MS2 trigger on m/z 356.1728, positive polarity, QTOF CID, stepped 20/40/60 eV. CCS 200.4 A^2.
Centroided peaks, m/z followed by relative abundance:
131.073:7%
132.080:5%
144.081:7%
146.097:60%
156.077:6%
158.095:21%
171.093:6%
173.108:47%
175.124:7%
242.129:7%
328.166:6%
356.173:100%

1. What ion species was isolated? [M+H]+
2. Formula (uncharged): C18H21N5O3
3. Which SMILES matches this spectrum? Cc1ccc(C2=CCN(C(=O)c3cn(C4COCC4O)nn3)CC2)cn1
4. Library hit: (3S,4R)-4-(4-{6-methyl-1',2',3',6'-tetrahydro-[3,4'-bipyridine]-1'-carbonyl}-1H-1,2,3-triazol-1-yl)oxolan-3-ol
